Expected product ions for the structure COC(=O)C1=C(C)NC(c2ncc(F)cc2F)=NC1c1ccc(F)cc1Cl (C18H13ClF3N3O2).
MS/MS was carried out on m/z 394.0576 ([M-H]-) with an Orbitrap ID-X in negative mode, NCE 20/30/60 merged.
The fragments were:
<peaks>
> 128.9907:66.6 C6H3ClF-
> 137.0155:14.7
> 264.0579:100.0
> 326.0538:19.2 C17H7F3N3O-
> 362.0293:25.3
> 394.0558:45.5 C18H12ClF3N3O2-
</peaks>
